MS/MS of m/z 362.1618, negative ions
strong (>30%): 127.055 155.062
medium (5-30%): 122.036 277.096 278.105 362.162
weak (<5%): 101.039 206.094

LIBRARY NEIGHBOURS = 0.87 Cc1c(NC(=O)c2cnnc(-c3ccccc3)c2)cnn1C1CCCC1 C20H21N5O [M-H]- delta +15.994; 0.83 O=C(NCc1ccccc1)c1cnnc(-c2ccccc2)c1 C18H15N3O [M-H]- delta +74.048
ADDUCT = [M-H]-
FORMULA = C20H21N5O2
PRECURSOR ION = C20H20N5O2-
SMILES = Cc1c(NC(=O)c2cnnc(-c3ccccc3)c2)cnn1C1CCOCC1
INSTRUMENT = Bruker timsTOF Pro 2
COLLISION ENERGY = 40 eV
CCS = 200.8
